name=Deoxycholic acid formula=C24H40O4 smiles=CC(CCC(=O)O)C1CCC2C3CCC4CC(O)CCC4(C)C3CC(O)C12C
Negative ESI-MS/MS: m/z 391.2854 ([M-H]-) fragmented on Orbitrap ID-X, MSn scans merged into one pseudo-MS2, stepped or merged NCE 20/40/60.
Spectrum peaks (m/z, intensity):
{69.0341 [26] [C4H5O-]; 327.2679 [67] [C23H35O-]; 343.2630 [101] [C23H35O2-]; 345.2786 [118] [C23H37O2-]; 347.2939 [23] [C23H39O2-]; 355.2629 [29] [C24H35O2-]; 391.2839 [999] [C24H39O4-]}
